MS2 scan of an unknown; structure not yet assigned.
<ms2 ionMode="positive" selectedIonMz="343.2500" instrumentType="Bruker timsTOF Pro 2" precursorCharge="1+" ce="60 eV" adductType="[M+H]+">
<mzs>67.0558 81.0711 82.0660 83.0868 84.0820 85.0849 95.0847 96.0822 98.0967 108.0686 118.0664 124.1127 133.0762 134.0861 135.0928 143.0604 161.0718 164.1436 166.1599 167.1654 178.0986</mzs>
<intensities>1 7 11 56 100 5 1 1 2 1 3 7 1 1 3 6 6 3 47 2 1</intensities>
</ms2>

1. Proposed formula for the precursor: C20H31N4O+
2. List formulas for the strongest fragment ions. 166.1599 C11H20N+; 161.0718 C9H9N2O+; 143.0604 C9H7N2+; 124.1127 C8H14N+; 84.0820 C5H10N+; 83.0868 C6H11+; 82.0660 C5H8N+; 81.0711 C6H9+
3. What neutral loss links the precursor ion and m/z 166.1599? C9H11N3O
4. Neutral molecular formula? C20H30N4O
5. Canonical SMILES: NC(=O)N1CCc2ccc(NC3CCN(C4CCCCC4)CC3)cc21
